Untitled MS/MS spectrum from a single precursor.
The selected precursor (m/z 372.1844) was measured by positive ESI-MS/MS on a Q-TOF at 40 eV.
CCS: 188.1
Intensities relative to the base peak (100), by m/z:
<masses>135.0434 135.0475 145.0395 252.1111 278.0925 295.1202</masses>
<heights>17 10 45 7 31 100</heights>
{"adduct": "[M+K]+", "formula": "C19H28FN3O", "groups": "amide; primary amine; tertiary amine; benzene ring; piperidine; pyrrolidine; aryl fluoride", "smiles": "CC(N)C1CCCN(C(=O)C2CCCN2Cc2ccc(F)cc2)C1"}
